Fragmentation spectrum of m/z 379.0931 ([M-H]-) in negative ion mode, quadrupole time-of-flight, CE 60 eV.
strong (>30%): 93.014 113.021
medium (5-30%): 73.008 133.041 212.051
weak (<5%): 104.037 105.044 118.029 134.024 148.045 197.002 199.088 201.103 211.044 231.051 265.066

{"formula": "C18H18F2N2O3S", "smiles": "Fc1cc(F)ccc1C(=O)Nc1ccc(S(=O)(=O)NC2CCCC2)cc1"}
